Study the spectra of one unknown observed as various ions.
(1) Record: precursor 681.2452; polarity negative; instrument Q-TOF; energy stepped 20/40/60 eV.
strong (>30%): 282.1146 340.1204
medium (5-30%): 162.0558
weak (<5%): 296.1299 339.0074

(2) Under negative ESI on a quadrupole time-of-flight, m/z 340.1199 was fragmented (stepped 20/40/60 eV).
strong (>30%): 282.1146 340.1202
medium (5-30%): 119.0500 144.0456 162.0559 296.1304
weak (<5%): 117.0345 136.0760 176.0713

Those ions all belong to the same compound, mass 341.1262 from 681.2452 as [2M-H]-, 341.1272 from 340.1199 as [M-H]-.
1. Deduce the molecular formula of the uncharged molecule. C19H19NO5
2. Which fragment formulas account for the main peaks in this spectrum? from the [2M-H]- precursor, 340.1204 C19H18NO5-; 296.1299 C18H18NO3-; 282.1146 C17H16NO3-; 162.0558 C9H8NO2-
3. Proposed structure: C(Cc1ccc(OCC(=O)O)cc1)NC(=O)C1Cc2ccccc2O1
